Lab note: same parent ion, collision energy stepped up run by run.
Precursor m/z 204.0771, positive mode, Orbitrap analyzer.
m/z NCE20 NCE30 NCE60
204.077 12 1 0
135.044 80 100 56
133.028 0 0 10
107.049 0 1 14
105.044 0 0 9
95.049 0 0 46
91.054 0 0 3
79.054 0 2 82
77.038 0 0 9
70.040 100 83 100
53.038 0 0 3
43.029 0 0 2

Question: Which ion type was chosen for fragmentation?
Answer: [M+H]+
Question: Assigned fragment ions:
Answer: 135.044 C8H7O2+, 107.049 C7H7O+, 95.049 C6H7O+, 79.054 C6H7+, 70.040 C2H4N3+
Question: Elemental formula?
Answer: C10H9N3O2
Question: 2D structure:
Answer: O=C(O)c1ccccc1Cn1cncn1
